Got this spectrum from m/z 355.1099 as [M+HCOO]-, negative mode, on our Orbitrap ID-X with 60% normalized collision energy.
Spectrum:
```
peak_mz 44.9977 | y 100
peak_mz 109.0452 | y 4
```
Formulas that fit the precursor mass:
C18H15FN2O2 (-0.2 ppm), C11H23N2O4PS (+0.3 ppm), C8H13F3N8O2 (+1.1 ppm), C13H18F4N2S (-3.2 ppm); 24 CHNOPSFCl formulas within 5 ppm
Assigned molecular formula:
C18H15FN2O2
Major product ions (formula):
109.0452 C7H6F-
Compute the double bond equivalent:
12
Proposed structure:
O=C(Cc1ccc(F)cc1)NCc1ccc(-c2ccoc2)nc1
